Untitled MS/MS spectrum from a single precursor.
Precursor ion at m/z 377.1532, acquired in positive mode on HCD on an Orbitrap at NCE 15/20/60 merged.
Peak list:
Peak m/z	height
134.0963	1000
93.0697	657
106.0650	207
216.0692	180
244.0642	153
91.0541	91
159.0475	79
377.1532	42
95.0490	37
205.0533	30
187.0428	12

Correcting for [M+H]+, the parent compound comes out at 377.1532 - 1.0073 = 376.1459 Da.
56 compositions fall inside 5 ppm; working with C19H24N2O4S (+0.7 ppm; RDBE 9).
The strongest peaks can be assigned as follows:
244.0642 C10H14NO4S+, loss of C9H11N
216.0692 C9H14NO3S+, loss of C10H11NO
134.0963 C9H12N+, loss of C10H13NO4S
106.0650 C7H8N+, loss of C12H17NO4S
93.0697 C7H9+, loss of C12H16N2O4S
Give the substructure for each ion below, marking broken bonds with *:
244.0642 *C(=O)CNC(=O)C1CC12CCS(=O)(=O)CC2
216.0692 *CNC(=O)C1CC12CCS(=O)(=O)CC2
134.0963 *N1CCCc2ccccc21
93.0697 *Cc1ccccc1*
The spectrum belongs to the C19H24N2O4S compound N1(C(=O)CNC(=O)C2CC23CCS(=O)(=O)CC3)CCCc2ccccc21.
